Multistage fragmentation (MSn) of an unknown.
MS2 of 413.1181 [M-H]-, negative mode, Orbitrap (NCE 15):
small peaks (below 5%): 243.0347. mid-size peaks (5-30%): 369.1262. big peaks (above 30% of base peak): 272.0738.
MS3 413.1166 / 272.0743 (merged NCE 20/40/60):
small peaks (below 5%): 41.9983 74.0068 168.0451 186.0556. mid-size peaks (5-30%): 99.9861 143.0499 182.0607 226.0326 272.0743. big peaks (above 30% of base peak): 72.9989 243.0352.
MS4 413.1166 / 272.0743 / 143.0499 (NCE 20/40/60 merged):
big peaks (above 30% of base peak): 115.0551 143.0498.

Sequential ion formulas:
C21H21N2O5S-, minus C6H7NO3 gives C15H14NO2S-, minus C5H7NOS gives C10H7O-
Which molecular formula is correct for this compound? C21H22N2O5S. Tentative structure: CCOc1ccc2ccccc2c1C(=O)NC1C(=O)N2C1SC(C)(C)C2C(=O)O. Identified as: nafcillin.
